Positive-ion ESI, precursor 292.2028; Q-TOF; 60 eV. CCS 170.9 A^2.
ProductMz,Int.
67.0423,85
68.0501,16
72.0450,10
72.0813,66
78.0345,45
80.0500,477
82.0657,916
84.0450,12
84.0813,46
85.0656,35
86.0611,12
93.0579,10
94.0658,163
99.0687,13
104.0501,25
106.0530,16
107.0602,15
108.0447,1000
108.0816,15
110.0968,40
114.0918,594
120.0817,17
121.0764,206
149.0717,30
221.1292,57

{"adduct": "[M+H]+", "neutral_mass": "291.1947", "precursor_ion": "C16H26N3O2+", "fragments": "121.0764 C7H9N2+, 114.0918 C6H12NO+, 108.0447 C6H6NO+, 94.0658 C6H8N+, 82.0657 C5H8N+, 80.0500 C5H6N+, 72.0813 C4H10N+, 67.0423 C4H5N+", "formula": "C16H25N3O2", "rdbe": "6", "groups": "amide, methoxy, tertiary amine, pyrrolidine", "smiles": "COC1CC(CN2CCCC2)N(C(=O)c2[nH]ccc2C)C1"}
